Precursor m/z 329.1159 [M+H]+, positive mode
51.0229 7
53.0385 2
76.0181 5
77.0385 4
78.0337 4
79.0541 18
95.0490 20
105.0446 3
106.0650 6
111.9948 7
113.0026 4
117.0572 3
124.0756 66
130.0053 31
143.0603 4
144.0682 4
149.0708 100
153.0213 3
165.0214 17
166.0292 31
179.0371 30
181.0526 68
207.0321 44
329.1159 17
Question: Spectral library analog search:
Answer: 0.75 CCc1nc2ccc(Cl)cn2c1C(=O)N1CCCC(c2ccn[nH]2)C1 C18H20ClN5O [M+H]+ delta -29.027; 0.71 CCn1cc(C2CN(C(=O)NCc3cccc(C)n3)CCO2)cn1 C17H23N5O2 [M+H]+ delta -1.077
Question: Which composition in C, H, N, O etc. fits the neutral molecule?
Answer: C17H17ClN4O
Question: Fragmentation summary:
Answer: 207.0321 C10H8ClN2O+, 181.0526 C9H10ClN2+, 149.0708 C8H9N2O+
Question: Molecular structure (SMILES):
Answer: CCc1nc2ccc(Cl)cn2c1C(=O)NCc1cc(C)ccn1
Question: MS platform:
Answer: Orbitrap ID-X, MSn scans merged into one pseudo-MS2
Question: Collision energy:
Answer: merged NCE 20/30/40/60
